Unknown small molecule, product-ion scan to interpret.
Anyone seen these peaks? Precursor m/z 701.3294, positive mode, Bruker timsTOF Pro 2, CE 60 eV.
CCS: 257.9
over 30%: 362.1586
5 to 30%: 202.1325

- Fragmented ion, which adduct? [2M+Na]+
- Formula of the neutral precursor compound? C18H21N5O2
- Which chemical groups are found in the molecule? amide; piperidine; furan; imidazole; pyrazole
- Assigned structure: Cn1ccnc1CC1CCCN(C(=O)c2cc(-c3ccco3)[nH]n2)C1
- Library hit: 1-[5-(furan-2-yl)-1H-pyrazole-3-carbonyl]-3-[(1-methyl-1H-imidazol-2-yl)methyl]piperidine
